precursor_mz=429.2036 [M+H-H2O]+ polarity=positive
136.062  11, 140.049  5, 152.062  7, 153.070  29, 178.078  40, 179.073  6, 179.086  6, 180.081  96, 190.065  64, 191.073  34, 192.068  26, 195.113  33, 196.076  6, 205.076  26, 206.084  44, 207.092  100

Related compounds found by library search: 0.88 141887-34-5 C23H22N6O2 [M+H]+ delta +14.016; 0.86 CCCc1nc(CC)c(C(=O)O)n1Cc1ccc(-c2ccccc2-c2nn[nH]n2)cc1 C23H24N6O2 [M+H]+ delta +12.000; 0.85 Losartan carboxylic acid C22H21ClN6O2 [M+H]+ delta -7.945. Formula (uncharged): C24H26N6O3. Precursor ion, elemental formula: C24H25N6O2+. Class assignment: Benzene and substituted derivatives / Biphenyls and derivatives. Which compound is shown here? Olmesartan. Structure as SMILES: CCCc1nc(C(C)(C)O)c(C(=O)O)n1Cc1ccc(-c2ccccc2-c2nn[nH]n2)cc1. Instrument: Orbitrap ID-X. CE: NCE 60%.
